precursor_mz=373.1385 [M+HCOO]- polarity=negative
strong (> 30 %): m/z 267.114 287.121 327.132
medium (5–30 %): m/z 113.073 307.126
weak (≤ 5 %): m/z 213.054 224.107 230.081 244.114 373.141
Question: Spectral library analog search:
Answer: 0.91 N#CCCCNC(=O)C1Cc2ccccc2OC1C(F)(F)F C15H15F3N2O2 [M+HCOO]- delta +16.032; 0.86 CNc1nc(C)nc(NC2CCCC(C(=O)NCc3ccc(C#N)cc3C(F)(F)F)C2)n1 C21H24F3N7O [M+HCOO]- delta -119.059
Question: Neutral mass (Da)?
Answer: 328.1399
Question: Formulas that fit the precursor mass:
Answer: C16H19F3N2O2 (+1.3 ppm), C14H24N4OS2 (+3.5 ppm), C11H26ClN4O3P (-8.6 ppm); 50 CHNOPSFCl formulas within 10 ppm
Question: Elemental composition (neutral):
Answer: C16H19F3N2O2
Question: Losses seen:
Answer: CH2O2 (formic acid from the adduct) to 327.132
Question: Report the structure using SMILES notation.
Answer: O=C(N)C1CCN(C(=O)C(C)Cc2ccc(C(F)(F)F)cc2)C1
Question: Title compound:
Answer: 1-{2-methyl-3-[4-(trifluoromethyl)phenyl]propanoyl}pyrrolidine-3-carboxamide
Question: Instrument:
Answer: Bruker timsTOF Pro 2
Question: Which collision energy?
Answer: stepped 20/40/60 eV
Question: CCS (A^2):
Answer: 182.6
